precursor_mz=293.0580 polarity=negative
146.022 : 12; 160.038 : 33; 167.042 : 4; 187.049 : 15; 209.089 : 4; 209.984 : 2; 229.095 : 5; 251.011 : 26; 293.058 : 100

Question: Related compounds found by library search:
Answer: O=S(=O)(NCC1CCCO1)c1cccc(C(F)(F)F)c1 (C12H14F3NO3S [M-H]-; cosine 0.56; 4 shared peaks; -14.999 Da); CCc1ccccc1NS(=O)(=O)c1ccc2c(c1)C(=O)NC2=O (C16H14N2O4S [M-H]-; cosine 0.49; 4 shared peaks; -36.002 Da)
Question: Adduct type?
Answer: [M-H]-
Question: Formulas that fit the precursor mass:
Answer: C10H16Cl2N4O2 (+0.8 ppm), C11H13F3N2O2S (+1.0 ppm), C13H11F5O2 (-9.0 ppm); 57 CHNOPSFCl formulas within 10 ppm
Question: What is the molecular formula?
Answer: C11H13F3N2O2S
Question: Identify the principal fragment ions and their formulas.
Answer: 251.011 C8H6F3N2O2S-, 146.022 C6H3F3N-
Question: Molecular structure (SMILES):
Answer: CC1CC(NS(=O)(=O)c2ccc(C(F)(F)F)nc2)C1
Question: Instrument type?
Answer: Bruker timsTOF Pro 2
Question: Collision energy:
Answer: 20/40/60 eV combined
Question: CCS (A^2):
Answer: 159.5
